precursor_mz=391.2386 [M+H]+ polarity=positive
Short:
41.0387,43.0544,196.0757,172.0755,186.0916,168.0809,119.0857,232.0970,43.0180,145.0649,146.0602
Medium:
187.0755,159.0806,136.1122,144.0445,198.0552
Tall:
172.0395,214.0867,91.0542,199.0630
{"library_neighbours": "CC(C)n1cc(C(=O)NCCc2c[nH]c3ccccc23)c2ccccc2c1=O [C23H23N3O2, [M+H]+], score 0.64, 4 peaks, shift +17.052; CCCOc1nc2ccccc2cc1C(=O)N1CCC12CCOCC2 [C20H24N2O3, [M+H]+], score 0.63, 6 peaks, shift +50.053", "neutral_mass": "390.2307", "formula": "C25H30N2O2", "class": "Cinnamic acids and derivatives / Hydroxycinnamic acids and derivatives", "smiles": "C(CNC(=O)C(C#N)=Cc1cc(C(C)C)c(O)c(C(C)C)c1)Cc1ccccc1", "instrument": "Orbitrap ID-X", "collision_energy": "60% (normalized)"}
